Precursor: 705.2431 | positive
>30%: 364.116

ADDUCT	[2M+Na]+
FORMULA	C19H19NO5
PRECURSOR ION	C38H38N2NaO10+
FRAGMENTS	364.116 C19H19NNaO5+
RDBE	11
INSTRUMENT	Bruker timsTOF Pro 2
COLLISION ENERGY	20 eV
CCS	265.7
